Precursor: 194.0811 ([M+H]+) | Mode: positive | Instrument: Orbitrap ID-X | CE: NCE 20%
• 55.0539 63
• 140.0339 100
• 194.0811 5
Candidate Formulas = C10H11NO3 (-0.4 ppm), C8H13F2NS (+0.8 ppm), C5H12ClN5O (+4.1 ppm)
Formula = C10H11NO3
Fragments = 140.0339 C6H6NO3+, 55.0539 C4H7+
Groups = carboxylic acid; pyridine
Smiles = c1cc(C(=O)O)cc(OC2CCC2)n1
